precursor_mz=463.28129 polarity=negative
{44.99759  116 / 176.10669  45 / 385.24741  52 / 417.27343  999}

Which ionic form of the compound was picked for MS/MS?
[M+HCOO]-
Which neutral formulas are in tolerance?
C24H38N2O4 (-0.2 ppm), C24H44ClFS (-1.3 ppm), C23H41F2O2P (+4.5 ppm); 20 CHNOPSFCl formulas within 5 ppm
Molecular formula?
C24H38N2O4
Contained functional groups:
ester, amide, methoxy, benzene ring
Proposed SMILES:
COC(=O)C(CC(C)C)NC(=O)C(CC(C)C)NC(=O)c1ccc(C(C)(C)C)cc1
Instrument:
Orbitrap ID-X
CE:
15% (normalized)
